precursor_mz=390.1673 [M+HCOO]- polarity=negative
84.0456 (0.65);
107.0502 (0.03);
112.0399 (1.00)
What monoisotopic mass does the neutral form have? 345.1689
What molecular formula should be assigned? C18H23N3O4
Top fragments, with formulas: 112.0399 C5H6NO2-; 107.0502 C7H7O-; 84.0456 C4H6NO-
Calculate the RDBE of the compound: 9
Assigned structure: CNC(=O)C1CC(=O)N(C2CN(C(=O)COc3ccc(C)cc3)C2)C1
Which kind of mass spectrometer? Bruker timsTOF Pro 2
Energy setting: 60 eV
Collision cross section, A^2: 195.5
